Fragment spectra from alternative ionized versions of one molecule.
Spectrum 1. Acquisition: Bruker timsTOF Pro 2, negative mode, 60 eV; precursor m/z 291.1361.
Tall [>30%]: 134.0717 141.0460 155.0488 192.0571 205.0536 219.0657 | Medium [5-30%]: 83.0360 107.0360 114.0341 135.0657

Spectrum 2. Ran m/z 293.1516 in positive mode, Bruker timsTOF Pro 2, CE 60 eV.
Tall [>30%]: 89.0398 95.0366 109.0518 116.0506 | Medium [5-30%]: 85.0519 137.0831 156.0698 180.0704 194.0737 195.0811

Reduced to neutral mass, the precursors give 292.1434 from 291.1361 as [M-H]-; 292.1443 from 293.1516 as [M+H]+.
1. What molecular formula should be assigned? C16H16N6
2. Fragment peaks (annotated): from the [M-H]- precursor, 114.0341 C8H4N-
3. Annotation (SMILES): CCCc1cc(Nc2ccc3[nH]ccc3c2)n2ncnc2n1
4. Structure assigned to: N-{5-propyl-[1,2,4]triazolo[1,5-a]pyrimidin-7-yl}-1H-indol-5-amine
